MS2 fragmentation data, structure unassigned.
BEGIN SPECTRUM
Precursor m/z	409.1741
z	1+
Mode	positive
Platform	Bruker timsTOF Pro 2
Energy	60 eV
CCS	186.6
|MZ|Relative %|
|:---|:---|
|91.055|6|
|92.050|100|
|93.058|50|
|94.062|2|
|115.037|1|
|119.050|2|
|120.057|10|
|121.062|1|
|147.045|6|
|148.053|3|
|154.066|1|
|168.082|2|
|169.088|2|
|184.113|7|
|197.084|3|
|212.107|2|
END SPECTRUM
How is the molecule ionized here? [M+H]+. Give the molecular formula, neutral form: C21H23F3N2O3. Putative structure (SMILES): Cc1cc(C(=O)N2CCCC2C(O)C(F)(F)F)cc(C)c1OCc1cccnc1.
